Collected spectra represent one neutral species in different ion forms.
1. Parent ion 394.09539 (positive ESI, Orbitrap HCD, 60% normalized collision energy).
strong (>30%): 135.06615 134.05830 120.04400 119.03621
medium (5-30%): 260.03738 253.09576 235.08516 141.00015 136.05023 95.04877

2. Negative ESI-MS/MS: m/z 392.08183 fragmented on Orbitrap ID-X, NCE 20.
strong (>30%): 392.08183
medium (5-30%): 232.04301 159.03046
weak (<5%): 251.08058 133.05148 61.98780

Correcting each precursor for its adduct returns 393.0881 from 394.09539 as [M+H]+, 393.0891 from 392.08183 as [M-H]-.
Chemical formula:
C19H15N5O3S
Label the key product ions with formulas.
from the [M-H]- precursor, 232.04301 C12H10NO2S-, 159.03046 C7H3N4O-
Structure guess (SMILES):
O=C(Nc1nc2ccncc2[nH]1)c1ccc(NS(=O)(=O)c2ccccc2)cc1
